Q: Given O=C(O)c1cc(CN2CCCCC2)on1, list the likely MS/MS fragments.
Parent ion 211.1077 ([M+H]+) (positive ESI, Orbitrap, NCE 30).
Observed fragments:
         m/e           RA
     82.0287            4
     84.0808           14
     85.0886            3
     86.0964            3
     98.0964          100
    124.1121            4
    126.0186            2
    127.0992            4
    166.1102            3
    167.1180            7
    211.1078           28
